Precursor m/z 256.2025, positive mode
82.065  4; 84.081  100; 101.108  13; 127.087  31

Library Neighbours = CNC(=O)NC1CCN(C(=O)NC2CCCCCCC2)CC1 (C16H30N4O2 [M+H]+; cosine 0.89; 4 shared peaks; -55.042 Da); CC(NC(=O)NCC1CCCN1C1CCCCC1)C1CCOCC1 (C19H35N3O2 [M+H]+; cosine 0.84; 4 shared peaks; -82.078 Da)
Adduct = [M+H]+
Candidate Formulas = C13H25N3O2 (+2.1 ppm)
Formula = C13H25N3O2
Fragments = 127.087 C6H11N2O+; 101.108 C5H13N2+; 84.081 C5H10N+; 82.065 C5H8N+
Diagnostic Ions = 84.081 = tetrahydropyridinium (piperidine type)
Smiles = CCNC(=O)NC1CCN(C(=O)CC(C)C)CC1
Instrument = Bruker timsTOF Pro 2
Collision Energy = 40 eV
Ccs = 161.4
